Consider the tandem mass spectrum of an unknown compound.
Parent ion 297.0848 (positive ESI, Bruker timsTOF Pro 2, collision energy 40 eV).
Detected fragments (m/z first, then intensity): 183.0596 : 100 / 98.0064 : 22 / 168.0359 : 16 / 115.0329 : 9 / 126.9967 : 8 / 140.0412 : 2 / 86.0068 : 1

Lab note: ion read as [M+H]+, so M = 297.0848 - 1.0073 = 296.0775 Da.
Within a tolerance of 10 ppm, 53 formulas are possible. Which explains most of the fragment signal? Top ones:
C7H11F3N8S -1.4 ppm, 100%
C11H12F4N2O3 -3.0 ppm, 100%
C12H16N4OS2 +3.3 ppm, 100%
The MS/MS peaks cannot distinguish C12H16N4OS2 from C7H11F3N8S. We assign C12H16N4OS2 (+3.3 ppm error, RDBE 7).
Here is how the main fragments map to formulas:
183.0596 C8H11N2OS+, loss of C4H6N2S
168.0359 C7H8N2OS+, loss of C5H9N2S
126.9967 C4H3N2OS+, loss of C8H14N2S
115.0329 C4H7N2S+, loss of C8H10N2OS
98.0064 C4H4NS+, loss of C8H13N3OS
Fragment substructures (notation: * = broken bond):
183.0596 *C(=O)Nc1ncc(C(C)(C)C)s1
126.9967 *C(=O)Nc1ncc(*)s1
115.0329 *NCc1nccs1
98.0064 *Cc1nccs1
Annotation: CC(C)(C)c1cnc(NC(=O)NCc2nccs2)s1, C12H16N4OS2
